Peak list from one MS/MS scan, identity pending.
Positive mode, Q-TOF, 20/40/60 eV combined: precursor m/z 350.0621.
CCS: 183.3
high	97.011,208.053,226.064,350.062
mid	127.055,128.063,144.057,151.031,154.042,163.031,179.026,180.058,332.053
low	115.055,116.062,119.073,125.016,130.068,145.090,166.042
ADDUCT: [M+H]+
FORMULA: C17H16ClNO3S
SMILES: c1cc(CC(=O)N2CC(C(=O)O)C(c3ccc(Cl)cc3)C2)cs1
